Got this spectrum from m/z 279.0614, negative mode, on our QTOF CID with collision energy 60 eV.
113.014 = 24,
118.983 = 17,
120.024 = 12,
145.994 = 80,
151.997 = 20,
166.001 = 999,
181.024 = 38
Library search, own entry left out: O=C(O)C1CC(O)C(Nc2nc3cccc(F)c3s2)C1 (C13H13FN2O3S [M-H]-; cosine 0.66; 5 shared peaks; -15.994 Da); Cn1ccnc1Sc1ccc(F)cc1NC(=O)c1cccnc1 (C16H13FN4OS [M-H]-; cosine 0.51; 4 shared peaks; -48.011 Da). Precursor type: [M-H]-. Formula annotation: C13H13FN2O2S. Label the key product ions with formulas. 181.024 C8H6FN2S-; 166.001 C7H3FN2S-; 145.994 C7H2N2S-. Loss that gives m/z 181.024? C5H6O2. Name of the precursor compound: (1s,3s)-3-[(7-fluoro-1,3-benzothiazol-2-yl)(methyl)amino]cyclobutane-1-carboxylic acid. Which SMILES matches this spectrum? CN(c1nc2cccc(F)c2s1)C1CC(C(=O)O)C1.
